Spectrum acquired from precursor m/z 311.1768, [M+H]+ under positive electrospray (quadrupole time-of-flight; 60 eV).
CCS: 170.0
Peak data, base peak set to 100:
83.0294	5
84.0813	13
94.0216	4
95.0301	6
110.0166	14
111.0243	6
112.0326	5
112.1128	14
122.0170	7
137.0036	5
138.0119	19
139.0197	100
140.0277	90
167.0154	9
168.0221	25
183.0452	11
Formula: C16H23FN2O3
Smiles: CCN1CCC(NC(=O)c2c(F)ccc(OC)c2OC)CC1
Name: N-(1-ethylpiperidin-4-yl)-6-fluoro-2,3-dimethoxybenzamide
